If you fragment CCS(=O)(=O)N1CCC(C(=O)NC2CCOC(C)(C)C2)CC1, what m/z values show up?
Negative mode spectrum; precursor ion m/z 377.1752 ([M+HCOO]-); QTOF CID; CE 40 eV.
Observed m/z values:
78.9747 : 3 (HNO2S-) / 79.9813 : 11 (H2NO2S-) / 93.0025 : 12 (C2H5O2S-) / 108.0135 : 100 (C2H6NO2S-) / 127.0878 : 2 (C6H11N2O-) / 148.0444 : 4 (C5H10NO2S-)
176.0743 : 9 (C7H14NO2S-) / 210.1496 : 23 (C12H20NO2-) / 239.1762 : 58 (C13H23N2O2-) / 331.1709 : 71 (C15H27N2O4S-)
